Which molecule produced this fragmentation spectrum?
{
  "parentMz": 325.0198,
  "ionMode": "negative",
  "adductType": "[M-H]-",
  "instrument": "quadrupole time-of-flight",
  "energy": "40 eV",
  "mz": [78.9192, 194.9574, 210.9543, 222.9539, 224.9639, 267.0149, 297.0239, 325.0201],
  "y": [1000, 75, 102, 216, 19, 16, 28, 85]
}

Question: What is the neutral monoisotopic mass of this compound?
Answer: 326.0266
Question: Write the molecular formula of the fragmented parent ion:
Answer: C13H14BrN2O3-
Question: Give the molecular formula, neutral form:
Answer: C13H15BrN2O3
Question: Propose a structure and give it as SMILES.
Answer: CCC(OC)C(=O)N1CC(=O)Nc2cc(Br)ccc21
